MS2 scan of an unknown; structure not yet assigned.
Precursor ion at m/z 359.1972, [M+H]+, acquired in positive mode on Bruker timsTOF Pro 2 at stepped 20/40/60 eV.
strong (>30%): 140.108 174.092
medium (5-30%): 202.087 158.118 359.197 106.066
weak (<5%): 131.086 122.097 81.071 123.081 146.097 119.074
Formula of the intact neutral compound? C20H26N2O4. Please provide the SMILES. O=C(O)CCC1CCCCN1C(=O)Cc1ccc(N2CCCC2=O)cc1.
